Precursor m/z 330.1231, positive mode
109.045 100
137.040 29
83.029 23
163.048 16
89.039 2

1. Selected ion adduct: [M+H]+
2. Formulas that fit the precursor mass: C15H15F4N3O (+2.1 ppm), C13H15N9S (-3.9 ppm), C12H22ClF2N3OS (+5.5 ppm), C15H21ClFN3S (+9.0 ppm); 53 CHNOPSFCl formulas within 10 ppm
3. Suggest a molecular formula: C15H15F4N3O
4. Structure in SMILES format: Cc1ccc(C(=O)N(C)Cc2nccn2CC(F)(F)F)cc1F
5. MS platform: Bruker timsTOF Pro 2
6. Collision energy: 60 eV
7. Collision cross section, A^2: 171.9
